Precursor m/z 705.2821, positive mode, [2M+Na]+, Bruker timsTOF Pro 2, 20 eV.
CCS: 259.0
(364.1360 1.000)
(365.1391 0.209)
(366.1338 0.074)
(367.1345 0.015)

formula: C17H24FNO3S
